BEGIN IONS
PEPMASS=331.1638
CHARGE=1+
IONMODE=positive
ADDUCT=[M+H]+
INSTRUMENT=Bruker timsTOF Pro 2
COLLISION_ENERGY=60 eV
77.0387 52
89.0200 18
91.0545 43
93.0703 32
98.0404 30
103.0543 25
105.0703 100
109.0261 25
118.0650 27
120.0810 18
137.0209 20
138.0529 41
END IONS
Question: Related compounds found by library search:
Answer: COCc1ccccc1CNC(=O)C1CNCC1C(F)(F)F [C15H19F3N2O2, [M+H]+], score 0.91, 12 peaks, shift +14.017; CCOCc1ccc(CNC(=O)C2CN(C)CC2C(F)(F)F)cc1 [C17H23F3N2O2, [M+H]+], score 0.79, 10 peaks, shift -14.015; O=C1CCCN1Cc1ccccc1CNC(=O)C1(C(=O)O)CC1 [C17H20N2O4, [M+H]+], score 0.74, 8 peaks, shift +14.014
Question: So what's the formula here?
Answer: C16H21F3N2O2
Question: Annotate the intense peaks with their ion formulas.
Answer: 138.0529 C5H7F3N+; 105.0703 C8H9+; 93.0703 C7H9+; 91.0545 C7H7+; 77.0387 C6H5+
Question: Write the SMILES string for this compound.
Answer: C1NCC(C(=O)NCc2ccccc2COCC)C1C(F)(F)F
